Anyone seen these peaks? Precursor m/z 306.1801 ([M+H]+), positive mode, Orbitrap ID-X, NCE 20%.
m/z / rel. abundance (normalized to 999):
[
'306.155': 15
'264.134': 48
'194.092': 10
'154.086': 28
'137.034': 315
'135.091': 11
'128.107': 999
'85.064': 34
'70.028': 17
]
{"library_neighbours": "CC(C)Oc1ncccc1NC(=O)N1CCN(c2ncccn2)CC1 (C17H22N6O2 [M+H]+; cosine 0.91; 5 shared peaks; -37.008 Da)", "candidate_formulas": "C10H24N7O2P (-0.3 ppm), C11H23F4N3O2 (+0.6 ppm), C11H24ClN7O (-0.9 ppm), C16H23N3O3 (-3.7 ppm), C14H22F3N3O (+4.3 ppm); 8 CHNOPSFCl formulas within 5 ppm", "formula": "C16H23N3O3", "fragments": "264.134 C13H18N3O3+; 137.034 C6H5N2O2+; 128.107 C7H14NO+; 85.064 C5H9O+", "smiles": "CC(C)Oc1ncccc1NC(=O)N1CCOCC2(CC2)C1"}
